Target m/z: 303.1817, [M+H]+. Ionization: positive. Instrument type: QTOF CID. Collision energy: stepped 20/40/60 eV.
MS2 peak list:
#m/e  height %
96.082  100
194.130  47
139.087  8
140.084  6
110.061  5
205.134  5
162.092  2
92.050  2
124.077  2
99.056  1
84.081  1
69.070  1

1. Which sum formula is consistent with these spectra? C16H22N4O2
2. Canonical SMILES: CCc1nnc(CN2CCC(Oc3cccc(C)n3)CC2)o1
3. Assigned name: 2-({1-[(5-ethyl-1,3,4-oxadiazol-2-yl)methyl]piperidin-4-yl}oxy)-6-methylpyridine
